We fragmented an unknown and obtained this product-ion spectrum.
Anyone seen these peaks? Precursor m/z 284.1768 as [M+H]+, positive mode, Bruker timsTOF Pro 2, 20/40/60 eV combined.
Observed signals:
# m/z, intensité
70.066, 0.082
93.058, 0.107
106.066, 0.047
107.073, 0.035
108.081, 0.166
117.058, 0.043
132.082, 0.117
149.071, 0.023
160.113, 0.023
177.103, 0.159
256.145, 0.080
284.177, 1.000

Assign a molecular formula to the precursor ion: C17H22N3O+. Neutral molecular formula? C17H21N3O. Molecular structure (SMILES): O=C(CC1(C#N)CC1)N1CCC(N(C)c2ccccc2)C1.
